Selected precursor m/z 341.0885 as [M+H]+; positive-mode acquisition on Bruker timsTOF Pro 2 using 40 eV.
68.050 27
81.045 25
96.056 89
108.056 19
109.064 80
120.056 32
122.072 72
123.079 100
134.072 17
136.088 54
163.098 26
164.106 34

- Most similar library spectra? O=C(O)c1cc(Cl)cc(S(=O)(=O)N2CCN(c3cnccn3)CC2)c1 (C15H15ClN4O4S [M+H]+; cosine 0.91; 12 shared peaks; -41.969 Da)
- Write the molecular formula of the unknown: C14H14F2N4O2S
- Identify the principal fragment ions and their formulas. 122.072 C6H8N3+, 120.056 C6H6N3+, 96.056 C4H6N3+
- how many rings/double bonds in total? 9
- Proposed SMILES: O=S(=O)(c1cc(F)cc(F)c1)N1CCN(c2cnccn2)CC1
